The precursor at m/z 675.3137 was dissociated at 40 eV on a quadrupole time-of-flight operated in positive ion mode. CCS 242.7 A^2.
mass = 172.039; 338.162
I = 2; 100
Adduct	[2M+H]+
Formula	C18H19N5O2
Precursor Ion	C36H39N10O4+
Groups	amide; benzene ring; pyridine
Smiles	CC(C)c1nnc2n1CCN(C(=O)c1cc3ccccc3[nH]c1=O)C2
